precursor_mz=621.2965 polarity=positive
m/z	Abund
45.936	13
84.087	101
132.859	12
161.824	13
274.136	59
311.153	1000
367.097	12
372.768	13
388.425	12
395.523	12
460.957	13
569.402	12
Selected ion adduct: [2M+H]+
Formula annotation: C16H23ClN2O2
Which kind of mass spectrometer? Bruker timsTOF Pro 2
Which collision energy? 20/40/60 eV combined
Collision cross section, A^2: 249.2
